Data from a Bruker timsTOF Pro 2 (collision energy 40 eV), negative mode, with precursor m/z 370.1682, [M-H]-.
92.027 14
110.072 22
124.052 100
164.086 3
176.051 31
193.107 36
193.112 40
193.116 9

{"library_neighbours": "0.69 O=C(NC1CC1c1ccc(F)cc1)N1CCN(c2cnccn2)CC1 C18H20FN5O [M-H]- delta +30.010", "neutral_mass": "371.1758", "candidate_formulas": "C19H22FN5O2 (-0.7 ppm), C13H30ClN5O3S (-0.8 ppm), C12H27F2N7S2 (+4.7 ppm), C12H27FN5O5P (+5.6 ppm), C21H25NO5 (+5.9 ppm); 54 CHNOPSFCl formulas within 10 ppm", "formula": "C19H22FN5O2", "groups": "methoxy, urea, benzene ring, piperazine, pyrimidine, aryl fluoride", "smiles": "C1CN(C(=O)NC2CC2c2cccc(F)c2)CCN1c1nccc(OC)n1"}
